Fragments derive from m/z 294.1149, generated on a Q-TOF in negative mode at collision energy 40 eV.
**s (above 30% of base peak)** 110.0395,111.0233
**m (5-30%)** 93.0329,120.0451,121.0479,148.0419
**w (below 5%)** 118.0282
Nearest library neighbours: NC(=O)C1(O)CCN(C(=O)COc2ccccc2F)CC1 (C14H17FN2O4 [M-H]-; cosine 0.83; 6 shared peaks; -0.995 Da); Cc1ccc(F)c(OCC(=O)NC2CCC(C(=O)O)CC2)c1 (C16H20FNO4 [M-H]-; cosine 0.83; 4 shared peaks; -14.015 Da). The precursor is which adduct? [M-H]-. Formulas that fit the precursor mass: C15H18FNO4 (+0.6 ppm), C8H18FN7O2S (-1.7 ppm), C10H19ClFN5O2 (+3.5 ppm), C13H18ClN5O (+7.4 ppm); 27 CHNOPSFCl formulas within 10 ppm. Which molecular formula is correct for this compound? C15H18FNO4. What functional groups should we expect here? carboxylic acid, amide, benzene ring, aryl fluoride. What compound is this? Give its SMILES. O=C(COc1ccccc1F)NC1CCC(C(=O)O)CC1.
